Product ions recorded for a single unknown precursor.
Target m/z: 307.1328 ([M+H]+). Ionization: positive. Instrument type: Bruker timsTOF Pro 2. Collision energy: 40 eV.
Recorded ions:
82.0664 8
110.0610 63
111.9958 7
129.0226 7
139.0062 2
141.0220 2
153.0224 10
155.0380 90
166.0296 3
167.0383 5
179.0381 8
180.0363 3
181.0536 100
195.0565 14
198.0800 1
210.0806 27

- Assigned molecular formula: C15H19ClN4O
- Top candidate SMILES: Cc1nc(CN2CCN(c3ccc(Cl)cn3)CC2)oc1C
